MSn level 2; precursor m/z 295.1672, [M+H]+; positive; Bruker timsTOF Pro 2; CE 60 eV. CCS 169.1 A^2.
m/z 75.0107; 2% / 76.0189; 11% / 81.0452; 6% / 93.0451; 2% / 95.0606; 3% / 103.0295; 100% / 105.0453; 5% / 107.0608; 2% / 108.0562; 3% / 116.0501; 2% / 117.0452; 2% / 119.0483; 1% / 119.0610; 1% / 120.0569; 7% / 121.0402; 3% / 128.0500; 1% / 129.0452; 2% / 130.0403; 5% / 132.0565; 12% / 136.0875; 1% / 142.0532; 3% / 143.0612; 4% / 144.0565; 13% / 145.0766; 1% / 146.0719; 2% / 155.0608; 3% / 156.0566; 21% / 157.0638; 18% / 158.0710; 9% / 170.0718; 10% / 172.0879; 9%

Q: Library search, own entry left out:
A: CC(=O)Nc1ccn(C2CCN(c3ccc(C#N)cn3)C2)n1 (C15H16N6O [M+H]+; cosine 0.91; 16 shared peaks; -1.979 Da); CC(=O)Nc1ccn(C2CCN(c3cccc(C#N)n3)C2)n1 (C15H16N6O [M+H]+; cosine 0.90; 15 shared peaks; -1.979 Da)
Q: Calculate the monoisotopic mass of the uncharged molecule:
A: 294.1593
Q: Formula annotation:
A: C16H18N6
Q: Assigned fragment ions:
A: 157.0638 C9H7N3+, 156.0566 C9H6N3+, 144.0565 C8H6N3+, 132.0565 C7H6N3+, 103.0295 C6H3N2+
Q: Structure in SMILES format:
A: CN(Cc1ncccn1)C1CCN(c2ccc(C#N)cn2)C1
